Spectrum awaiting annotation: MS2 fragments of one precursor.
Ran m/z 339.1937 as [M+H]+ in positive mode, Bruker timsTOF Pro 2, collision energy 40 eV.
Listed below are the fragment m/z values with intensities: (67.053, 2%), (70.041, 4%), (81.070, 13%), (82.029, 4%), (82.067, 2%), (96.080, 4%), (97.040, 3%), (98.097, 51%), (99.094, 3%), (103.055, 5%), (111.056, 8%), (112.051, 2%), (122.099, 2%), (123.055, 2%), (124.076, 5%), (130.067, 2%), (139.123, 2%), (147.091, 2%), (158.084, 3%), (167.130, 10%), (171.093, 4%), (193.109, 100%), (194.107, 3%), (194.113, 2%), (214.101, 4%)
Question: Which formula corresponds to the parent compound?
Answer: C18H22N6O
Question: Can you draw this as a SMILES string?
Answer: N#Cc1cccc(CCNC(=O)N2CCCC(Cn3ccnn3)C2)c1
